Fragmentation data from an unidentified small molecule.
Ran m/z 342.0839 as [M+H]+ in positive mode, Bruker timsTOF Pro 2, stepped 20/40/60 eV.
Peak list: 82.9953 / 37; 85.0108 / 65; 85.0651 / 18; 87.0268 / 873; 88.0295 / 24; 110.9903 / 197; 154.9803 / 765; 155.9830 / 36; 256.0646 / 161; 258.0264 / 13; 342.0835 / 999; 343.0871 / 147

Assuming [M+H]+, what neutral mass results? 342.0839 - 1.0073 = 341.0766 Da.
89 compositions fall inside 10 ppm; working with C15H19NO4S2 (+3.1 ppm; RDBE 7).
Main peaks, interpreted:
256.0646 C11H14NO4S+, loss of C4H6S
154.9803 C6H3O3S+, loss of C9H17NOS
110.9903 C5H3OS+, loss of C10H17NO3S
87.0268 C4H7S+, loss of C11H13NO4S
85.0108 C4H5S+, loss of C11H15NO4S
82.9953 C4H3S+, loss of C11H17NO4S
Fragmentation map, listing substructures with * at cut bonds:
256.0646 *N(CC1CCCO1)C(=O)c1ccc(C(=O)O)s1
154.9803 *C(=O)c1ccc(C(=O)O)s1
87.0268 *C1CCSC1
85.0108 *C1CCSC1
Conclusion: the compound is O=C(O)c1ccc(C(=O)N(CC2CCCO2)C2CCSC2)s1, formula C15H19NO4S2.
